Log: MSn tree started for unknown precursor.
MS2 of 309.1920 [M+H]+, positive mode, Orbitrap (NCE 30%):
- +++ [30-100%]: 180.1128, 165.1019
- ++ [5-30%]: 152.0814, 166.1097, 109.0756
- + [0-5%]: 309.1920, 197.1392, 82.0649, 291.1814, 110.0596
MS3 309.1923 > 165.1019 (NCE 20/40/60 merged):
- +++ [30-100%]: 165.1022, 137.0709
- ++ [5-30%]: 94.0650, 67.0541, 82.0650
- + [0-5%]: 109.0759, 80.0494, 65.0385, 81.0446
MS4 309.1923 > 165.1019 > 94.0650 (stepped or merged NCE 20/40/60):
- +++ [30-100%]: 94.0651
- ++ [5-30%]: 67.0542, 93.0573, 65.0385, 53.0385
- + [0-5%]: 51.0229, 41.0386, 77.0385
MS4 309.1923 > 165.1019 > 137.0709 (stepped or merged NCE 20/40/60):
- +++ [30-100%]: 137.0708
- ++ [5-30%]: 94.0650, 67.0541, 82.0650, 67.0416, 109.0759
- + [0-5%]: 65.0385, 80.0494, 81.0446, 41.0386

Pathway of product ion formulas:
C15H25N4O3+ -(C6H12N2O2)-> C9H13N2O+ -(C3H5NO)-> C6H8N+
C15H25N4O3+ -(C6H12N2O2)-> C9H13N2O+ -(C2H4)-> C7H9N2O+
From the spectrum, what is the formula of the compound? C15H24N4O3
Write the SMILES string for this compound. CCNC(=O)N1CCCCC1c1nnc(C2CCOCC2)o1
